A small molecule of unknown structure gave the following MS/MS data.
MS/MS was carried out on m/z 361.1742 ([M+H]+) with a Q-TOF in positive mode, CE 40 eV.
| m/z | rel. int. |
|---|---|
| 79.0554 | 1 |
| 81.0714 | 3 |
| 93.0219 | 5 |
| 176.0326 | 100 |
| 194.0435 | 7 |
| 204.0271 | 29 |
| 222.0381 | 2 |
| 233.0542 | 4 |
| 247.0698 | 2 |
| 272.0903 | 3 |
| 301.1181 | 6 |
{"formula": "C17H23F3N2O3", "smiles": "CCCOC1CCCN(C(=O)c2cccc(OCC(F)(F)F)n2)CC1"}
